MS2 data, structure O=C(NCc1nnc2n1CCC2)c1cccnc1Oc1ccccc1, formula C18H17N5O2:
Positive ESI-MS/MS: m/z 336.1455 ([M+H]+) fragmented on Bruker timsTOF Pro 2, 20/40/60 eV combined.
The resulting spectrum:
```text
pico m/z 198.055, int. 1.000;
pico m/z 336.146, int. 0.787;
pico m/z 115.055, int. 0.225;
pico m/z 170.061, int. 0.217;
pico m/z 122.072, int. 0.166;
pico m/z 142.066, int. 0.087;
pico m/z 110.071, int. 0.076;
pico m/z 139.098, int. 0.070;
pico m/z 77.039, int. 0.036;
pico m/z 78.034, int. 0.021
```
Ion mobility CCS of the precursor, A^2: 185.0
